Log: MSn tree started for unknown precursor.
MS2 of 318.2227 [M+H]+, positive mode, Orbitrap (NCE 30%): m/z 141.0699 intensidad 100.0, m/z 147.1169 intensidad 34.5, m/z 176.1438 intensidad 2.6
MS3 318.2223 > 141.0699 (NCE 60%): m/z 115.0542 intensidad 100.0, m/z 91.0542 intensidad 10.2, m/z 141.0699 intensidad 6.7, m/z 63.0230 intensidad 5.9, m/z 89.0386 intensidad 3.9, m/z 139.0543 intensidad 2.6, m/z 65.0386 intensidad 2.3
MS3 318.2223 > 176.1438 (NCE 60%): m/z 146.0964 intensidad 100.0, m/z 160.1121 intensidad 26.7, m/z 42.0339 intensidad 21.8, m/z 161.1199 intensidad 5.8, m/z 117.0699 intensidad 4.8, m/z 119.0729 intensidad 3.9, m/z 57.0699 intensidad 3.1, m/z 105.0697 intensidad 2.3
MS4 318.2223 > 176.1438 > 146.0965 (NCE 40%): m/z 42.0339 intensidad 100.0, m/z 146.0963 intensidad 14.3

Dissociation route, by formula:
C23H28N+ -(C12H19N)-> C11H9+
C23H28N+ -(C11H10)-> C12H18N+ -(C2H6)-> C10H12N+
1. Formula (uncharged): C23H27N
2. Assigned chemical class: Benzenoids > Naphthalenes
3. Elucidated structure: c12ccccc1c(CN(C)Cc1ccc(C(C)(C)C)cc1)ccc2
4. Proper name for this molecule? butenafine
